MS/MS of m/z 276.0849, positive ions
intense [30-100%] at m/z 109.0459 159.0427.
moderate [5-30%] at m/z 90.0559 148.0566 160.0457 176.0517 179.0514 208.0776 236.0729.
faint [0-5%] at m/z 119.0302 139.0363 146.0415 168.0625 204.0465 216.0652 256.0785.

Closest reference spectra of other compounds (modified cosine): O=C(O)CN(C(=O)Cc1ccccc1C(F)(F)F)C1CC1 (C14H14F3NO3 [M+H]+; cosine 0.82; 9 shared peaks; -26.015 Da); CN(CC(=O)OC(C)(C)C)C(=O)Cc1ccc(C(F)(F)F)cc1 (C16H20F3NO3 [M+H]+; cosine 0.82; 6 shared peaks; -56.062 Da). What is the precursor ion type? [M+H]+. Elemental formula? C12H12F3NO3. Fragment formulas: 236.0729 C12H11FNO3+, 159.0427 C8H6F3+, 90.0559 C3H8NO2+. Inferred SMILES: COC(=O)CNC(=O)Cc1ccccc1C(F)(F)F. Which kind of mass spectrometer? Bruker timsTOF Pro 2. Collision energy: 20/40/60 eV combined. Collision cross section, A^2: 152.9.
